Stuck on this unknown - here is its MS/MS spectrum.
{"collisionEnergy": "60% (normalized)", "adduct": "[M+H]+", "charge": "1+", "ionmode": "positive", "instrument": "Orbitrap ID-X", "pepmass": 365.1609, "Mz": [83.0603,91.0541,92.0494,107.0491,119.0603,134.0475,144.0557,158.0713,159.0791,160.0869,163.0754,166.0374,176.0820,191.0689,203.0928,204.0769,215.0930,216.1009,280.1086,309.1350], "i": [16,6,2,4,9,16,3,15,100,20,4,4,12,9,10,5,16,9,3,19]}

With [M+H]+ as the ion type, we get M = 365.1609 - 1.0073 = 364.1536.
How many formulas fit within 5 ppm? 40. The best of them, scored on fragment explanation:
C20H20N4O3 +0.2 ppm, 100%
C13H20N10OS -1.7 ppm, 100%
C15H21ClN8O +2.6 ppm, 98%
Tied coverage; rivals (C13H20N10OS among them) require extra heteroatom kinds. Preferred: C20H20N4O3, +0.2 ppm, RDBE 13.
Fragment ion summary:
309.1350 C17H17N4O2+, loss of C3H4O
215.0930 C11H11N4O+, loss of C9H10O2
203.0928 C10H11N4O+, loss of C10H10O2
160.0869 C9H10N3+, loss of C11H11NO3
159.0791 C9H9N3+, loss of C11H12NO3
158.0713 C9H8N3+, loss of C11H13NO3
134.0475 C7H6N2O+, loss of C13H15N2O2
119.0603 C7H7N2+, loss of C13H14N2O3
83.0603 C4H7N2+, loss of C16H14N2O3
On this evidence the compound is N-[2-(2,3-dihydro-1,4-benzodioxin-6-yl)ethyl]-4-(2-methyl-1H-imidazol-1-yl)pyridine-2-carboxamide (C20H20N4O3), SMILES Cc1nccn1-c1ccnc(C(=O)NCCc2ccc3c(c2)OCCO3)c1.
